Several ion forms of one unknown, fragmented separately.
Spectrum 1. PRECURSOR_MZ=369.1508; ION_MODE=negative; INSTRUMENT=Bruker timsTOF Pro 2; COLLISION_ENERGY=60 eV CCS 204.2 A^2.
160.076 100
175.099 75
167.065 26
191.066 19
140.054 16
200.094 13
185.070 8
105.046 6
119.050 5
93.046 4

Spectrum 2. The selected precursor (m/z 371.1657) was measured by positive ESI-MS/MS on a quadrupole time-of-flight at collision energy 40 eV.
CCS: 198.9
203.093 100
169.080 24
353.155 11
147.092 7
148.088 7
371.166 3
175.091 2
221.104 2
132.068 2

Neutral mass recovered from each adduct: 370.1581 from 369.1508 as [M-H]-; 370.1584 from 371.1657 as [M+H]+.
Question: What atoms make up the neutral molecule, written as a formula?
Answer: C18H22N6OS
Question: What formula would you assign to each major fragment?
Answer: from the [M-H]- precursor, 200.094 C10H10N5-; 175.099 C9H11N4-; 167.065 C8H11N2S-; 140.054 C7H10NS-; 93.046 C5H5N2-
Question: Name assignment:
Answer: N-{4H,5H,6H,7H,8H-cyclohepta[d][1,3]thiazol-2-yl}-1',3',5'-trimethyl-1H,1'H-[3,4'-bipyrazole]-5-carboxamide
Question: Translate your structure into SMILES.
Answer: Cc1nn(C)c(C)c1-c1cc(C(=O)Nc2nc3c(s2)CCCCC3)[nH]n1
